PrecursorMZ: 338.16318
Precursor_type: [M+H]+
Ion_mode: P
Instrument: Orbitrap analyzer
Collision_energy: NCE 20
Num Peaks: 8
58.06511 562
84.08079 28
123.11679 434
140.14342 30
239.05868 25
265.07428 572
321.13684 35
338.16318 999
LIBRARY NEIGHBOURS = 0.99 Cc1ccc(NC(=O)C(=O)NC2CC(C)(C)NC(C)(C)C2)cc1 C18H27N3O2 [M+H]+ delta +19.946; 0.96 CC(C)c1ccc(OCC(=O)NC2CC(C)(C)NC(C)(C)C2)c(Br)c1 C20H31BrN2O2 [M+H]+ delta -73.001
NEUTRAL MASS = 337.1557
CANDIDATE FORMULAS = C14H27NO6S (0.0 ppm), C17H24ClN3O2 (+0.6 ppm), C13H22F3N5S (+3.3 ppm), C15H29ClNO3P (-4.3 ppm), C11H24F4N3O2P (+5.0 ppm); 19 CHNOPSFCl formulas within 5 ppm
FORMULA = C17H24ClN3O2
FRAGMENTS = 321.13684 C17H22ClN2O2+; 265.07428 C13H14ClN2O2+; 123.11679 C9H15+; 58.06511 C3H8N+
DIAGNOSTIC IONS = 84.08079 = tetrahydropyridinium (piperidine type)
SMILES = CC1(C)CC(NC(=O)C(=O)Nc2ccc(Cl)cc2)CC(C)(C)N1
